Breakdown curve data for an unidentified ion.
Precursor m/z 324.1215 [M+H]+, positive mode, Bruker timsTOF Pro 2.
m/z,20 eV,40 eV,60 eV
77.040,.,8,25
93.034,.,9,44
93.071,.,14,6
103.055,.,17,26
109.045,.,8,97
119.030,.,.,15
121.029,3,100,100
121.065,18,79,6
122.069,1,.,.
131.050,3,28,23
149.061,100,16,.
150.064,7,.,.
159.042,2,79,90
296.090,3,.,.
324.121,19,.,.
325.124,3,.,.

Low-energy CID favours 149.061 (C9H9O2+), whereas high-energy CID favours 121.029 (C7H5O2+).
1. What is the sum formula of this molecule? C17H16F3NO2
2. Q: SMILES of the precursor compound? CCOc1ccccc1C(=O)NCc1ccc(C(F)(F)F)cc1
